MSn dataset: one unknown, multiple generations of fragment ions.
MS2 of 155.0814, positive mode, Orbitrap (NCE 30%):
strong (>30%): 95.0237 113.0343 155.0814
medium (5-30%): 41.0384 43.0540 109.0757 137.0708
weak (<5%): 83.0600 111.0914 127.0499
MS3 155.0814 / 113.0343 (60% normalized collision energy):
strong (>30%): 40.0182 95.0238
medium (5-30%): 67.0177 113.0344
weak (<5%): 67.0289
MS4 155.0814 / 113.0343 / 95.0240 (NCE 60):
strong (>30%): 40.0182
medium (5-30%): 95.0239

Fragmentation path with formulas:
C7H11N2O2+, minus C3H6 gives C4H5N2O2+, minus H2O gives C4H3N2O+
Question: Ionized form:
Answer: [M+H]+
Question: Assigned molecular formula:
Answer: C7H10N2O2
Question: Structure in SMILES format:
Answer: CC(C)n1ccc(C(=O)O)n1
